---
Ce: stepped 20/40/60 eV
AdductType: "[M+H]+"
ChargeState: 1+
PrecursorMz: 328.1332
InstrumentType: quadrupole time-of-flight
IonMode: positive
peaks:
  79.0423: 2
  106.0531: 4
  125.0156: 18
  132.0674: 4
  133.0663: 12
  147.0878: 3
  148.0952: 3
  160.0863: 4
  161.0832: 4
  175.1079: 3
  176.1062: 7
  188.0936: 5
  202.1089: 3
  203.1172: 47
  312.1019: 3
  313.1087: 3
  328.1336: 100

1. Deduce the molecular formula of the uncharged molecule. C17H18ClN5
2. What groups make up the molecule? aniline nitrogen; benzene ring; aryl chloride
3. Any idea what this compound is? 1-(3-{[(3-chlorophenyl)methyl]amino}phenyl)-N,N-dimethyl-1H-1,2,4-triazol-3-amine
4. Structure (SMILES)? CN(C)c1ncn(-c2cccc(NCc3cccc(Cl)c3)c2)n1
